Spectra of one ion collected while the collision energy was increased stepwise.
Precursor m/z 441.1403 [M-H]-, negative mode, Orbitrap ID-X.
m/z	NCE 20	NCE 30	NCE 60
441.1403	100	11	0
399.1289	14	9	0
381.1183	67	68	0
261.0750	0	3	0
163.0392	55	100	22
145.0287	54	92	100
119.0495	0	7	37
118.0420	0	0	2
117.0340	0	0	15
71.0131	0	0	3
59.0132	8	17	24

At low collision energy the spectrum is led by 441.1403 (C20H25O11-); at high energy, 145.0287 (C9H5O2-) takes over.
From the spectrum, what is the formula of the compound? C20H26O11. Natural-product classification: Shikimates and Phenylpropanoids / Phenylpropanoids (C6-C3) / Cinnamic acids and derivatives. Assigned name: Regaloside B. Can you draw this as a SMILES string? CC(=O)OCC(COC(=O)C=Cc1ccc(O)cc1)OC1OC(CO)C(O)C(O)C1O.
